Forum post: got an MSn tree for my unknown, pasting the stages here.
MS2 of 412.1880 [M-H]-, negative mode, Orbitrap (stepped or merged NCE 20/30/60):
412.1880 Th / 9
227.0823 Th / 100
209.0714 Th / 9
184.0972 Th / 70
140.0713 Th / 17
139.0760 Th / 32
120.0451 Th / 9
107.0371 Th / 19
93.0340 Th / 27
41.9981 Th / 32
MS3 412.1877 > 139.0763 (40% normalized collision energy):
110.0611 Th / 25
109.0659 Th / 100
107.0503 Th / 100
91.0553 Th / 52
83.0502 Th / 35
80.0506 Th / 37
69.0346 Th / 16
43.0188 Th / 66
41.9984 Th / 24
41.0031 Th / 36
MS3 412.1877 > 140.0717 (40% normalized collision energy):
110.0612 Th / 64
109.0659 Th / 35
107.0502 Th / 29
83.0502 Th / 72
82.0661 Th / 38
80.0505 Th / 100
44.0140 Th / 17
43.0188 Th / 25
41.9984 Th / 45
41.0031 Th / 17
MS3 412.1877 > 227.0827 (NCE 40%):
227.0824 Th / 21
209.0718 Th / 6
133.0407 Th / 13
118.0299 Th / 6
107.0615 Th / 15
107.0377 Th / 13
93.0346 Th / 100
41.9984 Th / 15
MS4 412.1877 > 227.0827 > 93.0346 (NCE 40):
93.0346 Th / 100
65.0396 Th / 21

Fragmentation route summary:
C22H26N3O5- -(C14H15N3O3)-> C8H11O2-
C22H26N3O5- -(C15H16N2O3)-> C7H10NO2-
C22H26N3O5- -(C9H15NO3)-> C13H11N2O2- -(C7H6N2O)-> C6H5O-
- What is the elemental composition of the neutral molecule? C22H27N3O5
- Top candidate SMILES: NC(=O)c1ccccc1Oc1ccc(NC(=O)NC(CCO)C2CCOCC2)cc1
